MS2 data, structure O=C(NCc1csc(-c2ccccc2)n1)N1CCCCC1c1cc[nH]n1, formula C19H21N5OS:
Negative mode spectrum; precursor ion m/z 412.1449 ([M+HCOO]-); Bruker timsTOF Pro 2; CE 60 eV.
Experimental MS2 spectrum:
m/z:
67.031,148.087,150.104
Relative intensity:
102,62,1000
annotation:
C3H3N2-,C8H10N3-,C8H12N3-
